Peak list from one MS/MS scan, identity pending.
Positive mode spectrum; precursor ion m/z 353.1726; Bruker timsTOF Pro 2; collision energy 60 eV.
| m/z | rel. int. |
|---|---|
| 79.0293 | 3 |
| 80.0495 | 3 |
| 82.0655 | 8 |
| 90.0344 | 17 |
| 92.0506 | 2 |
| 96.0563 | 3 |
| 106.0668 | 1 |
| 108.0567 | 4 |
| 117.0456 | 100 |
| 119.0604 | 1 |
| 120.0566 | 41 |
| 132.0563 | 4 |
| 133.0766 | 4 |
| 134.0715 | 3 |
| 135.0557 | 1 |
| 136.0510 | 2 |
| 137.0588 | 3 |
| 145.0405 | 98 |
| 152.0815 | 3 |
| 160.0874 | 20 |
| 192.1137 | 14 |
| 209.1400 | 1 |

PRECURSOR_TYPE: [M+H]+
Formula: C18H20N6O2
Compound: N-{[(2R,4R)-4-methoxy-1-(pyrimidin-4-yl)pyrrolidin-2-yl]methyl}-1H-1,3-benzodiazole-4-carboxamide
Best-matching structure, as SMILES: COC1CC(CNC(=O)c2cccc3[nH]cnc23)N(c2ccncn2)C1
